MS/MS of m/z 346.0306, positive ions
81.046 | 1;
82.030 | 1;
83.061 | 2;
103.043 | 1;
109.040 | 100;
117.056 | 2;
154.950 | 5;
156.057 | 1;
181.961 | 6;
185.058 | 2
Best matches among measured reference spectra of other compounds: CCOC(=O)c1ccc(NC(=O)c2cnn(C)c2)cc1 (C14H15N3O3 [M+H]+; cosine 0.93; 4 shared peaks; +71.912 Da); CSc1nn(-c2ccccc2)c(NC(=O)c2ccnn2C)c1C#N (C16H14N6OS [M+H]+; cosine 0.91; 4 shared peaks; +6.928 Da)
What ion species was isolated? [M+H]+
Give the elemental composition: C14H12BrN5O
Major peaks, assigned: 154.950 C6H4Br+, 109.040 C5H5N2O+
Record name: N-[1-(2-bromophenyl)-1H-pyrazol-4-yl]-1-methyl-1H-pyrazole-5-carboxamide
Give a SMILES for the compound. Cn1nccc1C(=O)Nc1cnn(-c2ccccc2Br)c1
Instrument: Bruker timsTOF Pro 2
Collision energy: 60 eV
CCS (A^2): 174.6
